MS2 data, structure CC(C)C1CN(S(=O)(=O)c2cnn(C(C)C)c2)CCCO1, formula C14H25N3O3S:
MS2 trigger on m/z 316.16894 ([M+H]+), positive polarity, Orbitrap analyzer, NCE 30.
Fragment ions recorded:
30-100%: 173.03760; 174.03282; 216.07989; 128.10657 | 5-30%: 143.13002; 69.06950; 150.02145; 111.09123; 70.06476; 126.12725; 130.99060; 274.12201
